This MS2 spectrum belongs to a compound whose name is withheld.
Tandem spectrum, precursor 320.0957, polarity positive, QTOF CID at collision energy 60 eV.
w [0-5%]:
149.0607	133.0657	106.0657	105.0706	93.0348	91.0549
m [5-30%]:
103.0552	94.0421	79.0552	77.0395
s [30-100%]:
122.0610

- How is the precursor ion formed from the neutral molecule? [M+H]+
- Which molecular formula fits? C16H17NO4S
- Molecular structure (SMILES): CC1Cc2cc(S(=O)(=O)N(C)c3cccc(O)c3)ccc2O1
